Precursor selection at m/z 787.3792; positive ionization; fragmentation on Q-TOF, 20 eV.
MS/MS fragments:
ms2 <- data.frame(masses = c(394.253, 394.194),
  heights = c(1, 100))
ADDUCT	[2M+H]+
NEUTRAL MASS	393.1864
FORMULA	C20H25F2N3O3
PRECURSOR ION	C40H51F4N6O6+
FRAGMENTS	394.194 C20H26F2N3O3+
